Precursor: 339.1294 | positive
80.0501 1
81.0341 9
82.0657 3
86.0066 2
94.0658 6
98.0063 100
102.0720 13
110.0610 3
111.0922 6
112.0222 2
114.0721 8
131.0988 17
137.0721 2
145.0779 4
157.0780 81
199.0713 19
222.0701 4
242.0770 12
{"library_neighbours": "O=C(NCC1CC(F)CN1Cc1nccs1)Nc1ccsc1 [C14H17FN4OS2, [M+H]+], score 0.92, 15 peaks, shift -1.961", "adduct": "[M+H]+", "formula": "C15H19FN4O2S", "smiles": "O=C(NCc1ccoc1)NCC1CC(F)CN1Cc1nccs1", "instrument": "Bruker timsTOF Pro 2", "collision_energy": "40 eV", "ccs": "174.4"}
